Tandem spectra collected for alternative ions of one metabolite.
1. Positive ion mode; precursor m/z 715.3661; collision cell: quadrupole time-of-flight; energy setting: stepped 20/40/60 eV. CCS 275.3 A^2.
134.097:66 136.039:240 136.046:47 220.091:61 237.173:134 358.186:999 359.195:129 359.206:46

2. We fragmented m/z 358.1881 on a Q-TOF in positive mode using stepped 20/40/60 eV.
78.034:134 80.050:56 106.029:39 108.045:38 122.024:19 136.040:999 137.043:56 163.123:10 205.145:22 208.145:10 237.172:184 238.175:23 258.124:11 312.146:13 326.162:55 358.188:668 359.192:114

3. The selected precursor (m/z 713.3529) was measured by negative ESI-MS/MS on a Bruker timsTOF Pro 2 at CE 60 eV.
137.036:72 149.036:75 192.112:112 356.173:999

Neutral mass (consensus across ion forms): 357.1794 from 715.3661 as [2M+H]+, 357.1808 from 358.1881 as [M+H]+, 357.1801 from 713.3529 as [2M-H]-
formula	C18H23N5O3
fragments	from the [2M-H]- precursor, 356.173 C18H22N5O3-; 149.036 C7H5N2O2-; 137.036 C6H5N2O2-
smiles	n1c(COC)n[nH]c1C1CN(C(=O)c2cccnc2OC)CC1C1CC1
name	3-[(3R,4R)-3-cyclopropyl-4-[3-(methoxymethyl)-1H-1,2,4-triazol-5-yl]pyrrolidine-1-carbonyl]-2-methoxypyridine
